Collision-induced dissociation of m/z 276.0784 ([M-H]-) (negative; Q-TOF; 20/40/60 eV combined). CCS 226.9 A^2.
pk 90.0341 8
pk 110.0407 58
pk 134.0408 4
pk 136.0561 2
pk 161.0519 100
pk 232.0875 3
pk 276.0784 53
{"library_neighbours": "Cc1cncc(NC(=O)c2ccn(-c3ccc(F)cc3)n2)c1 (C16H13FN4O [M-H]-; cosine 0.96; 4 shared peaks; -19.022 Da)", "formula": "C13H12FN3O3", "precursor_ion": "C13H11FN3O3-", "fragments": "161.0519 C9H6FN2-", "smiles": "CC(NC(=O)c1ccn(-c2cccc(F)c2)n1)C(=O)O"}
